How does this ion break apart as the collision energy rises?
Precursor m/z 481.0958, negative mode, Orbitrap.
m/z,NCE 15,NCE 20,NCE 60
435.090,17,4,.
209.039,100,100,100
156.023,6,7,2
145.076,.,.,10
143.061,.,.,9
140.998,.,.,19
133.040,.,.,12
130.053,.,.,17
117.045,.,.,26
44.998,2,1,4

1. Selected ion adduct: [M+HCOO]-
2. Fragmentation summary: 435.090 C19H20ClN4O4S-; 209.039 C9H9N2O2S-; 145.076 C9H9N2-; 133.040 C7H5N2O-; 130.053 C8H6N2-; 117.045 C7H5N2-
3. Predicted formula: C19H21ClN4O4S
4. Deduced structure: COc1ccc(Cl)cc1NC(=O)NCCN1c2ccccc2N(C2CC2)S1(=O)=O
